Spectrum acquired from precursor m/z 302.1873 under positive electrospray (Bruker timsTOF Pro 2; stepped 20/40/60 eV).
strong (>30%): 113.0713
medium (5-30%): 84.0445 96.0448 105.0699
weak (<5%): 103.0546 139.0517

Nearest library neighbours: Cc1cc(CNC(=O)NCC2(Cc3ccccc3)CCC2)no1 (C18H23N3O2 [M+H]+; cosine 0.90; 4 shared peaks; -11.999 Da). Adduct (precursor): [M+H]+. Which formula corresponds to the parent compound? C17H23N3O2. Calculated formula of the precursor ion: C17H24N3O2+. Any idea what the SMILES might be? Cc1cccc(C(C)(C)CNC(=O)NCc2cc(C)on2)c1.
